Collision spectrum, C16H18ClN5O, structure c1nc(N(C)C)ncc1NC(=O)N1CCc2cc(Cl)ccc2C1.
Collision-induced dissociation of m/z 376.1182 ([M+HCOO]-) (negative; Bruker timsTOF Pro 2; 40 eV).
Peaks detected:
s [over 30%]: m/z 137.083
m [5 to 30%]: m/z 122.059, 192.018
w [up to 5%]: m/z 164.027
CCS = 196.5
